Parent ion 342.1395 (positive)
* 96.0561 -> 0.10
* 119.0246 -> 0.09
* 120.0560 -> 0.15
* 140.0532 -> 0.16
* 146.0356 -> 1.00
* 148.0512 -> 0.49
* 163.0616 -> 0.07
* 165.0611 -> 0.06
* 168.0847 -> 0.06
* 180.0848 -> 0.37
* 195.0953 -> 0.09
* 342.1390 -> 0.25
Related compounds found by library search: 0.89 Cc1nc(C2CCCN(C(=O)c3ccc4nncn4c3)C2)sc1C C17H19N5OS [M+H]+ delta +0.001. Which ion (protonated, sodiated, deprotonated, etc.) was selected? [M+H]+. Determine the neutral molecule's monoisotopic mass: 341.1310. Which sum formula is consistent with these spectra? C17H19N5OS. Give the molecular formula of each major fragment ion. 195.0953 C10H15N2S+, 180.0848 C10H14NS+, 168.0847 C9H14NS+, 163.0616 C7H7N4O+, 148.0512 C7H6N3O+, 146.0356 C7H4N3O+, 140.0532 C7H10NS+, 120.0560 C6H6N3+. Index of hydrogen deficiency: 11. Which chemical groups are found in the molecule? amide; pyridine; piperidine; thiazole. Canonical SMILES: C1CC(c2nc(CC)cs2)CN(C(=O)c2ccc3nncn3c2)C1. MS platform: Bruker timsTOF Pro 2. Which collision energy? 40 eV. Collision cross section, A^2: 180.9.
